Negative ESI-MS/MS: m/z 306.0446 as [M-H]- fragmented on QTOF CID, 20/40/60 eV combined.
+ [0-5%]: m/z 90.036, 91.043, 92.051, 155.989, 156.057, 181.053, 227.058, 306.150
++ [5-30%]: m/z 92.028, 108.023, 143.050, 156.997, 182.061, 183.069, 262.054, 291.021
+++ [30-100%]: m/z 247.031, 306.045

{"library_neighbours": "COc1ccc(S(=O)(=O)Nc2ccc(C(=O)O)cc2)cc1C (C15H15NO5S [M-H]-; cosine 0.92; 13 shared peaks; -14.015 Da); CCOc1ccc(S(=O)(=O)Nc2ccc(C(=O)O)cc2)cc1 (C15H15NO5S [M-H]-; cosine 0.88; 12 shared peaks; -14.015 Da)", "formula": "C14H13NO5S", "fragments": "291.021 C13H9NO5S-, 262.054 C13H12NO3S-, 247.031 C12H9NO3S-", "smiles": "COc1ccc(S(=O)(=O)Nc2ccc(C(=O)O)cc2)cc1", "name": "4-(4-methoxybenzenesulfonamido)benzoic acid"}
